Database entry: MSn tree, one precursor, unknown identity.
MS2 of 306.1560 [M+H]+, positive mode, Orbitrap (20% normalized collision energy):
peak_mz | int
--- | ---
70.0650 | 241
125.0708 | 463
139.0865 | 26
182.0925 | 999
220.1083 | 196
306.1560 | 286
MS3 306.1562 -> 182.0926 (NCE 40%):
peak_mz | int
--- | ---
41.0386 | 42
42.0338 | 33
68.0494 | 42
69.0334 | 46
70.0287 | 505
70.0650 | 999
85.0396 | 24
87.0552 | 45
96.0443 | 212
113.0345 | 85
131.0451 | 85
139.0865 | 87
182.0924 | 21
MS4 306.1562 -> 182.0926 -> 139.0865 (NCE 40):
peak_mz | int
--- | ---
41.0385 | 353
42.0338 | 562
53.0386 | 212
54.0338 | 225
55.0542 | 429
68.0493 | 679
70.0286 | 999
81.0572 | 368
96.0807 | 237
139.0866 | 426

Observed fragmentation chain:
C14H20N5O3+ -(C6H8N2O)-> C8H12N3O2+ -(CHNO)-> C7H11N2O+
formula	C14H19N5O3
smiles	Cc1cc(C)nc(OC2CCN(C(=O)N3CCNC3=O)C2)n1
